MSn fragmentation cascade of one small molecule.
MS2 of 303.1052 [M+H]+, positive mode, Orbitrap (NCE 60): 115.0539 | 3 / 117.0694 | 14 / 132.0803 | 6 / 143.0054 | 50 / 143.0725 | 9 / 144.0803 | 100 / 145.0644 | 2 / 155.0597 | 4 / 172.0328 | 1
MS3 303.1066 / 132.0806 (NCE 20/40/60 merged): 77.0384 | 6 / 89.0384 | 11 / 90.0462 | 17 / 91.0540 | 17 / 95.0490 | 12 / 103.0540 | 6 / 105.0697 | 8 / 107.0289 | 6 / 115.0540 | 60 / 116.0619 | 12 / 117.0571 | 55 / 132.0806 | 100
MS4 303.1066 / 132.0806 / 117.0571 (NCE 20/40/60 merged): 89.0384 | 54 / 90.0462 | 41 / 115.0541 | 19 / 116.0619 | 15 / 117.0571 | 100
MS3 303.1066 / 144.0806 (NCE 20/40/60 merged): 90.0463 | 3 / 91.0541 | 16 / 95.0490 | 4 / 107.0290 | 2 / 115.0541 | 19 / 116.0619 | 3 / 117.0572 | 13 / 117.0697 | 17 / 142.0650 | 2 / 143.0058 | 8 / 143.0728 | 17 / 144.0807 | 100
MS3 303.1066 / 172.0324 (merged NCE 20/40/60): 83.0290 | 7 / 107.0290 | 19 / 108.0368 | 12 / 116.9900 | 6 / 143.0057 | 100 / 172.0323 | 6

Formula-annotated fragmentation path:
C17H17ClFN2+, minus C8H7ClFN gives C9H10N+, minus CH3 gives C8H7N+
C17H17ClFN2+, minus C7H7ClFN gives C10H10N+
C17H17ClFN2+, minus C9H9N gives C8H8ClFN+
Formula: C17H16ClFN2
Smiles: Fc1cccc(Cl)c1CNCCc1c[nH]c2ccccc12
Name: N-(2-chloro-6-fluorobenzyl)-2-(1H-indol-3-yl)ethanamine
